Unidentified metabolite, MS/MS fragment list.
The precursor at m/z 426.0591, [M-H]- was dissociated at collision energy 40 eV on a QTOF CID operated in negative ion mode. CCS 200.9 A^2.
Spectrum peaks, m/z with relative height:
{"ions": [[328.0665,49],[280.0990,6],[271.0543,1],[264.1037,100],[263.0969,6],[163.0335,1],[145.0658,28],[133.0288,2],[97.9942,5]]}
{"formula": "C20H17N3O4S2", "smiles": "CCc1oc2ccccc2c1C(=O)Nc1ccc(S(=O)(=O)Nc2nccs2)cc1", "name": "2-ethyl-N-{4-[(1,3-thiazol-2-yl)sulfamoyl]phenyl}-1-benzofuran-3-carboxamide"}
